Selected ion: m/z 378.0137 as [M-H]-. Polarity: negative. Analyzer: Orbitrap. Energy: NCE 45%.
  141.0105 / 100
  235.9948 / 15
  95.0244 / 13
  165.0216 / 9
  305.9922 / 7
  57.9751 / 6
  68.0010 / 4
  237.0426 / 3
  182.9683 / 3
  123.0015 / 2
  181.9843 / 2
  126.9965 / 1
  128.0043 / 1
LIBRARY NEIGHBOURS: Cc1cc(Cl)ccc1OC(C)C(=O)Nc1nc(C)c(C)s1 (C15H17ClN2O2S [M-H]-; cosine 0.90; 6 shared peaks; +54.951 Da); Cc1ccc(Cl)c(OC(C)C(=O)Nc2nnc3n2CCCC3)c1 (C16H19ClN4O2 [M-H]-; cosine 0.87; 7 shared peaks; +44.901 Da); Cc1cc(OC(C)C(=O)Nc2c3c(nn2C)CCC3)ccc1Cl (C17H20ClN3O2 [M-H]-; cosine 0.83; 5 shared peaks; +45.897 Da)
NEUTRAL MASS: 379.0216
FORMULA: C16H14ClN3O2S2
PRECURSOR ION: C16H13ClN3O2S2-
FRAGMENTS: 305.9922 C13H9ClN3S2-
GROUPS: amide; benzene ring; thiophene; aryl chloride
SMILES: Cc1cc(Cl)ccc1OC(C)C(=O)Nc1nnc(-c2cccs2)s1
NAME: 2-(4-chloro-2-methylphenoxy)-N-(5-thien-2-yl-1,3,4-thiadiazol-2-yl)propanamide
